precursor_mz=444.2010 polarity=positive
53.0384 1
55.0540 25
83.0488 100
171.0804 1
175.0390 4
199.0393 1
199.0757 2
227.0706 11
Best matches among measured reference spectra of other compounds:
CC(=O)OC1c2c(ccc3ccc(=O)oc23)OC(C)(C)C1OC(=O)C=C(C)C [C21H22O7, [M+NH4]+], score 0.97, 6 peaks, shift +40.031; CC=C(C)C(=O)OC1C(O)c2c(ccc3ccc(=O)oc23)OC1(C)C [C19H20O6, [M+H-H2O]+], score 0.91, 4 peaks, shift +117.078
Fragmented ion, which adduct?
[M+NH4]+
Elemental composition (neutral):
C24H26O7
Q: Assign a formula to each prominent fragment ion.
227.0706 C14H11O3+; 175.0390 C10H7O3+; 83.0488 C5H7O+; 55.0540 C4H7+
Anyone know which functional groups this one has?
ester, benzene ring
Name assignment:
[8,8-dimethyl-9-(3-methylbut-2-enoyloxy)-2-oxo-9,10-dihydropyrano[2,3-f]chromen-10-yl] 3-methylbut-2-enoate
Proposed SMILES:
c1cc2c(c3oc(=O)ccc13)C(OC(=O)C=C(C)C)C(OC(=O)C=C(C)C)C(C)(C)O2
Taxa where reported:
Glehnia littoralis
Instrument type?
Orbitrap ID-X
Energy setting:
60% (normalized)
